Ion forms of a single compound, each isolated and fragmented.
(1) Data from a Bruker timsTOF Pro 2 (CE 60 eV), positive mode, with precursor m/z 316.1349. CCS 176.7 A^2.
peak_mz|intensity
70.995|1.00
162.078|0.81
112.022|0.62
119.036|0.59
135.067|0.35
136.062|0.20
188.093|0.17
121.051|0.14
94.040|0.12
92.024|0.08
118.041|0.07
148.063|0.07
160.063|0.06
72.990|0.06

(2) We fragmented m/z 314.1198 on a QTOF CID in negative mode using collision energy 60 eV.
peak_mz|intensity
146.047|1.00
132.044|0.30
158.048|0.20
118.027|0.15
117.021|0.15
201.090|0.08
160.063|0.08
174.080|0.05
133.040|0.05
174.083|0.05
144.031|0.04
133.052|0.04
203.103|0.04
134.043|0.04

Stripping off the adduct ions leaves 315.1276 from 316.1349 as [M+H]+; 315.1271 from 314.1198 as [M-H]-.
- Which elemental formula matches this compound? C14H17N7S
- Main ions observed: from the [M-H]- precursor, 158.048 C7H4N5-; 146.047 C6H4N5-; 132.044 C6H4N4-; 118.027 C5H2N4-; 117.021 C5HN4-
- Please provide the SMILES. Cc1nc(CN2CCN(c3ncnc4nc[nH]c34)CC2)cs1
